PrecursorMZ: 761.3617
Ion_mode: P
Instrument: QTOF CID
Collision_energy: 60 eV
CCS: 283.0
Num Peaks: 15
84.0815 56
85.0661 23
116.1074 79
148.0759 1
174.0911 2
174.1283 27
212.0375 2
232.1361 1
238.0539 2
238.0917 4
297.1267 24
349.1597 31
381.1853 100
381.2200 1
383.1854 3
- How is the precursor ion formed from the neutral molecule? [2M+H]+
- What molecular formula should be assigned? C19H28N2O4S
- Formula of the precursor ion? C38H57N4O8S2+
- Determine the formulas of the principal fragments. 297.1267 C14H21N2O3S+; 174.1283 C12H16N+; 116.1074 C6H14NO+; 85.0661 C5H9O+; 84.0815 C5H10N+
- What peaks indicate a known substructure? 84.0815 = tetrahydropyridinium (piperidine type)
- Structure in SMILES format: COC1CC(N(C)C(=O)Cc2ccc(S(=O)(=O)N3CCCCC3)cc2)C1
